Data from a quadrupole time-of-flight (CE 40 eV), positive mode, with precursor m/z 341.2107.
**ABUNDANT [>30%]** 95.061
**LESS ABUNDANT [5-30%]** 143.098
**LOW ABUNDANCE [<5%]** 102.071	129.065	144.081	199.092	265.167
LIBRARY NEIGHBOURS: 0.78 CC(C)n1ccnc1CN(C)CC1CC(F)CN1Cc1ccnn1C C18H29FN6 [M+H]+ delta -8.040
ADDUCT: [M+H]+
FORMULA: C15H25FN6O2
PRECURSOR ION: C15H26FN6O2+
FRAGMENTS: 143.098 C7H12FN2+; 102.071 C5H9FN+; 95.061 C5H7N2+
SMILES: CNC(=O)NCCC(=O)NCC1CC(F)CN1Cc1ccnn1C
